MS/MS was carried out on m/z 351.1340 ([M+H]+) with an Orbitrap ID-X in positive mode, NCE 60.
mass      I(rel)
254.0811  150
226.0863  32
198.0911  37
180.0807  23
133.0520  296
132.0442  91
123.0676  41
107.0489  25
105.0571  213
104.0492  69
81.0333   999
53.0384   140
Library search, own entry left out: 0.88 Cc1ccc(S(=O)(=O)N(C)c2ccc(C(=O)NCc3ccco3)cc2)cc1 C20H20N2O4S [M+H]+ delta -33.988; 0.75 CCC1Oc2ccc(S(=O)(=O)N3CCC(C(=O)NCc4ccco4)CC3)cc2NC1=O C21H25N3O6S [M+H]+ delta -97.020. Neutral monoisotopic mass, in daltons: 350.1267. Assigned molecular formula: C20H18N2O4. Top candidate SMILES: O=C(COc1ccccc1)Nc1cccc(C(=O)NCc2ccco2)c1.
